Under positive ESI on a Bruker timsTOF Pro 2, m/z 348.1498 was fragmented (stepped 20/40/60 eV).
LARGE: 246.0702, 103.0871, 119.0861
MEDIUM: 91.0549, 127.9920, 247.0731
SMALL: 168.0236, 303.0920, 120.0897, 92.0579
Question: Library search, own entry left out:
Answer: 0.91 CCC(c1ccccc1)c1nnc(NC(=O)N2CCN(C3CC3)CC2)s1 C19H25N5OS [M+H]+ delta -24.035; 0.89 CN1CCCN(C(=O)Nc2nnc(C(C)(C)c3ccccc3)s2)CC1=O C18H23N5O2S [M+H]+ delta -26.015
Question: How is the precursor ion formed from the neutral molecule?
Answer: [M+H]+
Question: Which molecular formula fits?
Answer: C16H21N5O2S
Question: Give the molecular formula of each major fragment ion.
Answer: 246.0702 C12H12N3OS+; 168.0236 C6H6N3OS+; 127.9920 C3H2N3OS+; 119.0861 C9H11+; 103.0871 C4H11N2O+
Question: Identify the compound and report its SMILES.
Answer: CCNC(=O)CNC(=O)Nc1nnc(C(C)(C)c2ccccc2)s1
Question: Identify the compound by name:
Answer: N-ethyl-2-({[5-(2-phenylpropan-2-yl)-1,3,4-thiadiazol-2-yl]carbamoyl}amino)acetamide
